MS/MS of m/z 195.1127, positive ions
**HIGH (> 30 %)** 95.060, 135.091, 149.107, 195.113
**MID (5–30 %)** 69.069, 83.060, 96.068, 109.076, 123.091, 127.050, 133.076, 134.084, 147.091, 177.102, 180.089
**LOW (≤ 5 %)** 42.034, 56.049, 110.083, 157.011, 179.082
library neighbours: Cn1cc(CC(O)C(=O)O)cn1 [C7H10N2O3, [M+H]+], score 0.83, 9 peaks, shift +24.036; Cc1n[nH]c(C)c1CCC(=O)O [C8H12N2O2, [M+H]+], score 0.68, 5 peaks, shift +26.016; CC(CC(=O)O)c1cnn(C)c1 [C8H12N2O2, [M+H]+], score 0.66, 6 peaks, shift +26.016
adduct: [M+H]+
neutral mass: 194.1055
candidate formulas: C10H14N2O2 (-0.5 ppm), C5H15ClN6 (+3.9 ppm)
formula: C10H14N2O2
neutral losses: CH2O2 (formic acid (or H2O + CO)) to 149.107
groups: carboxylic acid; imidazole
smiles: Cc1cn2c(n1)C(C)CC(C(=O)O)C2
instrument: Orbitrap ID-X
collision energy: NCE 45%
